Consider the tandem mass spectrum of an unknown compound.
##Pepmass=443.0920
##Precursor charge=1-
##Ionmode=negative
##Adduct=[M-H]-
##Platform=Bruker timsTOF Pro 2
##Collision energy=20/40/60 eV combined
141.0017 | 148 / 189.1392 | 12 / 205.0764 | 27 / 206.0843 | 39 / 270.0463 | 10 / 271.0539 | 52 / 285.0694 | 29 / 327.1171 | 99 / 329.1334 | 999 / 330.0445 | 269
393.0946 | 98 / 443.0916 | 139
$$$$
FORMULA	C19H22F2N2O4S2
SMILES	CCCCN1Cc2cccc(NS(=O)(=O)c3ccccc3S(=O)(=O)C(F)F)c2C1
